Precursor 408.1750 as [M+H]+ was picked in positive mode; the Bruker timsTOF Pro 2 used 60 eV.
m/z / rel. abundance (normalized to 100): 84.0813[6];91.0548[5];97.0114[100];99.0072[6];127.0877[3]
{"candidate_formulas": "C23H25N3O2S (+2.4 ppm), C14H32Cl2FN5OS (-2.8 ppm), C19H26F4NO2P (+9.8 ppm); 131 CHNOPSFCl formulas within 10 ppm", "formula": "C23H25N3O2S", "fragments": "97.0114 C5H5S+; 91.0548 C7H7+; 84.0813 C5H10N+", "diagnostic_ions": "91.0548 = benzyl/tropylium; 84.0813 = tetrahydropyridinium (piperidine type)", "rdbe": "13", "groups": "amide; benzene ring; piperidine; thiophene", "name": "N-[1-(2-phenylacetyl)piperidin-3-yl]-1-[(thiophen-2-yl)methyl]-1H-pyrrole-2-carboxamide", "smiles": "O=C(NC1CCCN(C(=O)Cc2ccccc2)C1)c1cccn1Cc1cccs1"}
